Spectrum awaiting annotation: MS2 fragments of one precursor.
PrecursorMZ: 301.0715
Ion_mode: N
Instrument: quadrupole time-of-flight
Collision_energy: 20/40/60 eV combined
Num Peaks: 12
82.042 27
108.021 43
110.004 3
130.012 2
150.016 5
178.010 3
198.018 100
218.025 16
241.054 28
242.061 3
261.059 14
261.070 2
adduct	[M-H]-
precursor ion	C12H9F4N4O-
fragments	241.054 C12H6FN4O-, 198.018 C9H3F3NO-, 108.021 C4H2N3O-
formula	C12H10F4N4O
groups	urea; benzene ring; pyrazole; trifluoromethyl; aryl fluoride
smiles	O=C(Nc1cc[nH]n1)NC(c1ccc(F)cc1)C(F)(F)F
